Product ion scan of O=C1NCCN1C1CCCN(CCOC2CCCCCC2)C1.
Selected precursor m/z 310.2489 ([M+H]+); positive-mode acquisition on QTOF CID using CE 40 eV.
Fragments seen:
(74.0601,0.023) <C3H8NO+>
(84.0810,0.072) <C5H10N+>
(97.1013,0.036) <C7H13+>
(98.0979,0.021) <C6H12N+>
(99.0555,0.033) <C4H7N2O+>
(100.0760,0.051) <C5H10NO+>
(110.0968,0.229) <C7H12N+>
(112.1123,0.044) <C7H14N+>
(113.0714,0.046) <C5H9N2O+>
(128.1075,1.000) <C7H14NO+>
(153.1028,0.030) <C8H13N2O+>
(196.1451,0.176) <C10H18N3O+>
(214.1554,0.294) <C10H20N3O2+>
(224.2011,0.110) <C14H26NO+>
(310.2487,0.055) <C17H32N3O2+>
Collision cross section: 176.9
